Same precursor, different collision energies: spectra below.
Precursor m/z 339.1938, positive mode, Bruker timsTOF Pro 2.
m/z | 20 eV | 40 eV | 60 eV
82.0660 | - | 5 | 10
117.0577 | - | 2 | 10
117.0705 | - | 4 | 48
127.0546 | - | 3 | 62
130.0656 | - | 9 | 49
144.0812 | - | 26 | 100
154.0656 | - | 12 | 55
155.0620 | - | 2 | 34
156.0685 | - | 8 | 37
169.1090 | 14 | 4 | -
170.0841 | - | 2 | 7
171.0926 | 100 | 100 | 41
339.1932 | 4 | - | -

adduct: [M+H]+
fragments: 171.0926 C11H11N2+; 169.1090 C7H13N4O+; 156.0685 C10H8N2+; 155.0620 C10H7N2+; 154.0656 C11H8N+; 82.0660 C5H8N+
formula: C18H22N6O
smiles: Cc1cccc(-c2[nH]ncc2CN2CCC(O)(Cn3ccnn3)C2)c1
name: 1-{[5-(3-methylphenyl)-1H-pyrazol-4-yl]methyl}-3-[(1H-1,2,3-triazol-1-yl)methyl]pyrrolidin-3-ol
